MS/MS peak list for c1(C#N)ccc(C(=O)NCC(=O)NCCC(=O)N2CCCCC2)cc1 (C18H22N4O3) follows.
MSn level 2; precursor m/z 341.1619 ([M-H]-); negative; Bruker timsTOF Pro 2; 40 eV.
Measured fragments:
minor | 71.0262 [C2H3N2O-] 126.0912 [C7H12NO-] 185.0353 [C10H5N2O2-] 202.0689
intermediate | 131.0602 [C8H7N2-] 141.0459 [C9H5N2-] 157.0406 [C9H5N2O-]
dominant | 99.0200 [C3H3N2O2-] 102.0353 [C7H4N-] 159.0559 [C9H7N2O-] 202.0626 [C10H8N3O2-]
